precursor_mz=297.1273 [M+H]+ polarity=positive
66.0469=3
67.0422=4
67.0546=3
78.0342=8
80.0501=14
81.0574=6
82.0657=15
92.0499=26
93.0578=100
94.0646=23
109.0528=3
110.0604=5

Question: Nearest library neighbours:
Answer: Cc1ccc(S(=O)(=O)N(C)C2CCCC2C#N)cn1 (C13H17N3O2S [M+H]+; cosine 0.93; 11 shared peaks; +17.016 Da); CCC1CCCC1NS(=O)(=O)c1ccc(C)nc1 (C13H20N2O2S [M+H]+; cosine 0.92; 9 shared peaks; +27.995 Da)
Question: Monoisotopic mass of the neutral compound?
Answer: 296.1195
Question: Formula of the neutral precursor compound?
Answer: C14H20N2O3S
Question: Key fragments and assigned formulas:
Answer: 93.0578 C6H7N+; 92.0499 C6H6N+; 82.0657 C5H8N+; 80.0501 C5H6N+; 78.0342 C5H4N+
Question: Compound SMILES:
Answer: Cc1ccc(S(=O)(=O)N2CCC(C3CCOC3)C2)cn1
Question: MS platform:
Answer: Bruker timsTOF Pro 2
Question: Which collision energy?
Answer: 60 eV
Question: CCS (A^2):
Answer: 173.1
